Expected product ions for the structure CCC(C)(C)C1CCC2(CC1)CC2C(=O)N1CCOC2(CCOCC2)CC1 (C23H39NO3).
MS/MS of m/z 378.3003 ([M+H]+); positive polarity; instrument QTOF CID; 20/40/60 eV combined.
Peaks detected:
74.060  12, 81.070  14, 95.086  14, 107.086  9, 109.102  17, 123.117  12, 133.102  10, 172.134  23, 189.164  17, 207.175  18, 280.227  22, 378.301  100
CCS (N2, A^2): 203.4
